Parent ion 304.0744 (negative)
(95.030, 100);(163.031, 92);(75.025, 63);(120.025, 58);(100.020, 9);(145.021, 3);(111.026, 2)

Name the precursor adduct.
[M-H]-
Which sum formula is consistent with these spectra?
C14H12FN3O4
Determine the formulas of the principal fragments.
163.031 C8H4FN2O-; 95.030 C6H4F-
Annotated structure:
O=C(NC1CC(C(=O)O)C1)c1noc(-c2cccc(F)c2)n1
Which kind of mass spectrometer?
Bruker timsTOF Pro 2
Collision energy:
60 eV
Collision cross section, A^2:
185.6
